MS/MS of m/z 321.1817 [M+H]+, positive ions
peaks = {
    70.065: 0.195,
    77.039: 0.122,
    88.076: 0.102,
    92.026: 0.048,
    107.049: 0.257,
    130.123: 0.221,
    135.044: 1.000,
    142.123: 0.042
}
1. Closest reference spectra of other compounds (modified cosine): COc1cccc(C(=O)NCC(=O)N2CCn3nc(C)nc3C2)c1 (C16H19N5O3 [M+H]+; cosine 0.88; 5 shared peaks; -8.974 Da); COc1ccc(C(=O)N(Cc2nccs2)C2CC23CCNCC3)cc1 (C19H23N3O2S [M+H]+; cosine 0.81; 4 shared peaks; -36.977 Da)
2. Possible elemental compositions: C10H21F5N6 (-1.1 ppm), C17H24N2O4 (+2.5 ppm), C12H25ClN6O2 (+5.2 ppm), C17H24F4O (-5.9 ppm), C7H23ClF2N10 (-6.1 ppm); 26 CHNOPSFCl formulas within 10 ppm
3. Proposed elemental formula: C17H24N2O4
4. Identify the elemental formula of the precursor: C17H25N2O4+
5. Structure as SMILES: COc1cccc(C(=O)NCC(=O)N2CCC(OC(C)C)C2)c1
6. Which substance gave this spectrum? 3-methoxy-N-{2-oxo-2-[(3R)-3-(propan-2-yloxy)pyrrolidin-1-yl]ethyl}benzamide
7. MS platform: Bruker timsTOF Pro 2
8. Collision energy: 40 eV
9. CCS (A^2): 183.5
